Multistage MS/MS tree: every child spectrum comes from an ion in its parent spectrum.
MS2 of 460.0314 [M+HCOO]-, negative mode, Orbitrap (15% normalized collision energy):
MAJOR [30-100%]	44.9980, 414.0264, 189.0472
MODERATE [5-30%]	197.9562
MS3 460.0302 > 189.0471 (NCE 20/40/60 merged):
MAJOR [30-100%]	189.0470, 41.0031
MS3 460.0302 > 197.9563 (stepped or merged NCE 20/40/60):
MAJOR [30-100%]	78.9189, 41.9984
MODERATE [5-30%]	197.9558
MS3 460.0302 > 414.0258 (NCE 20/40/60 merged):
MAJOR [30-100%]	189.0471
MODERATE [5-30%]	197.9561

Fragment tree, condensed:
C20H16BrFN3O4- -(C10H10BrNO3)-> C10H6FN2O-
C20H16BrFN3O4- -(C13H11FN2O3)-> C7H5BrNO-
C20H16BrFN3O4- -(CH2O2)-> C19H14BrFN3O2-
Neutral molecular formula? C19H15BrFN3O2
Deduced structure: O=C(NCCn1nc(-c2ccc(F)cc2)ccc1=O)c1cccc(Br)c1
